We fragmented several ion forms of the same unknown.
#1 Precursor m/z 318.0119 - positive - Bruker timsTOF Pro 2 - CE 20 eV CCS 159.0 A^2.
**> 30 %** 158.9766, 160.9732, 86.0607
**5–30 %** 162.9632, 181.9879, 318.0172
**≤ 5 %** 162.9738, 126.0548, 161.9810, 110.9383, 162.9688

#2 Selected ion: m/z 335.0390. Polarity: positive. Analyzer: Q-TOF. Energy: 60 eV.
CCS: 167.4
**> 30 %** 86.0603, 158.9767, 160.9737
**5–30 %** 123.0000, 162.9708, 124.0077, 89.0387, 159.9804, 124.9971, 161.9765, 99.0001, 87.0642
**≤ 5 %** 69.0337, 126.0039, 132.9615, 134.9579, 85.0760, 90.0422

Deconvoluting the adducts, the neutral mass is 334.0312 from 318.0119 as [M+H-NH3]+, 334.0317 from 335.0390 as [M+H]+.
Predicted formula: C13H16Cl2N2O2S. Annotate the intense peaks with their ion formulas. from the [M+H-NH3]+ precursor, 158.9766 C7H5Cl2+, 86.0607 C4H8NO+. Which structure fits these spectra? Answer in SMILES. NC(=O)CCCNC(=O)CSCc1ccc(Cl)cc1Cl.
